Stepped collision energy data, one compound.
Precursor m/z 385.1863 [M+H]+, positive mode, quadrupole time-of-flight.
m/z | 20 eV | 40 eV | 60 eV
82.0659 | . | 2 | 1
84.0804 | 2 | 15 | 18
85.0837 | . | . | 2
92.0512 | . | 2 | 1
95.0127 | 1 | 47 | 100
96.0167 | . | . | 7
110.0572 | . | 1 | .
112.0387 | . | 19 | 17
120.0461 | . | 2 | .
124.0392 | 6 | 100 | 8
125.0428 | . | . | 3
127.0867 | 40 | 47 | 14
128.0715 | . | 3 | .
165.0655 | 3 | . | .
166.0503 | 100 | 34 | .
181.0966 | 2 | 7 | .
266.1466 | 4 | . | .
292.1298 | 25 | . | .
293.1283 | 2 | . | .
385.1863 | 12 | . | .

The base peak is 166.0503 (C8H8NO3+) when the collision energy is low and 95.0127 (C5H3O2+) when it is high.
Question: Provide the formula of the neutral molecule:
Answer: C20H24N4O4
Question: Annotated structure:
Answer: O=C(CCNC(=O)c1ccco1)NC1CCN(C(=O)Nc2ccccc2)CC1
